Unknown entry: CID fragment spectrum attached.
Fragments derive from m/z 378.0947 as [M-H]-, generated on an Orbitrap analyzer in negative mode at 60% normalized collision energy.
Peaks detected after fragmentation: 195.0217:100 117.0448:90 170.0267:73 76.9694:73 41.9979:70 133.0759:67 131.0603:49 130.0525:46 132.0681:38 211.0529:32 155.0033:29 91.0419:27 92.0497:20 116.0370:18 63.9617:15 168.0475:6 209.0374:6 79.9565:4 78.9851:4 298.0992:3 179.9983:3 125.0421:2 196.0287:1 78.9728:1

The [M-H]- assignment implies a neutral mass of 378.0947 + 1.0073 = 379.1020 Da.
Q: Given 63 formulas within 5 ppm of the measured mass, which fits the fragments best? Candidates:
C12H22ClN7OS2 +1.1 ppm, 83%
C17H21N3O3S2 -1.2 ppm, 100%
C11H22N7O2PS2 +1.5 ppm, 99%
C14H19F2N3O5S +1.7 ppm, 100%
C10H18FN9O2S2 +2.9 ppm, 99%
Rather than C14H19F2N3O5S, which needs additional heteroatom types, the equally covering C17H21N3O3S2 is selected (-1.2 ppm, RDBE 9).
Interpretation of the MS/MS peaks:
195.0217 C8H7N2O2S-, loss of C9H13NOS
170.0267 C7H8NO2S-, loss of C10H12N2OS
133.0759 C8H9N2-, loss of C9H11NO3S2
76.9694 CHO2S-, loss of C16H19N3OS
41.9979 CNO-, loss of C16H20N2O2S2; cyanate
Fragment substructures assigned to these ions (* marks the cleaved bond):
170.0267 *c1ccc(NS(C)(=O)=O)cc1
76.9694 *S(C)(=O)=O
So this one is N-(4-{N-[(5-propyl-3-thienyl)carbonyl]ethanehydrazonoyl}phenyl)methanesulfonamide, C17H21N3O3S2, with SMILES CCCc1cc(C(=O)NN=C(C)c2ccc(NS(C)(=O)=O)cc2)cs1.
